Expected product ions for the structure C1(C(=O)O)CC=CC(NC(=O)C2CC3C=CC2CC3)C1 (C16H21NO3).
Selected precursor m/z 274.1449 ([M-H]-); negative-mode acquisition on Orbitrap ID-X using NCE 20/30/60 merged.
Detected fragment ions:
41.998	20
96.045	16
150.093	60
152.108	12
176.108	40
228.139	4
230.155	100
274.144	76
